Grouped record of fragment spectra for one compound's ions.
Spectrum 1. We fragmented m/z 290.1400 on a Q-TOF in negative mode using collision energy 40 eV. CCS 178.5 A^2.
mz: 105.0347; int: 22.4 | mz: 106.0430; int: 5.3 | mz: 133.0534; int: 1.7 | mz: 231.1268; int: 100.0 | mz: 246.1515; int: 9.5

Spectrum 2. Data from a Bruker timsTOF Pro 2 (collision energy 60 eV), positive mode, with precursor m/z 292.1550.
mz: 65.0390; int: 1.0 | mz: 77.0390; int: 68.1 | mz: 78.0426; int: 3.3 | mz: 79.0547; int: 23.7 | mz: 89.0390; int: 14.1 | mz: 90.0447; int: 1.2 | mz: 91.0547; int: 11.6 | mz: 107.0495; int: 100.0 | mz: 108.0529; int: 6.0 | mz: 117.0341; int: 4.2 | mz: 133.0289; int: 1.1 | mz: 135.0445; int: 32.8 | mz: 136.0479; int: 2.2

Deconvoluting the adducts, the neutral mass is 291.1473 from 290.1400 as [M-H]-, 291.1477 from 292.1550 as [M+H]+.
- Which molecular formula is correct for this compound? C16H21NO4
- Fragment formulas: from the [M+H]+ precursor, 135.0445 C8H7O2+; 107.0495 C7H7O+; 89.0390 C7H5+; 79.0547 C6H7+; 77.0390 C6H5+
- Structural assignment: COc1ccc(C(=O)O)cc1CN1CCOC2CCCC21
